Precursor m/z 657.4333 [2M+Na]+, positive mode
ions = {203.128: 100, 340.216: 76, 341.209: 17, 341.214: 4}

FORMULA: C17H27N5O
FRAGMENTS: 203.128 C9H16N4Na+
RDBE: 7
SMILES: n1(C)ccnc1C1CN(C(=O)NCCC2=CCCC2)CCN1C
INSTRUMENT: Bruker timsTOF Pro 2
COLLISION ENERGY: 60 eV
CCS: 259.7
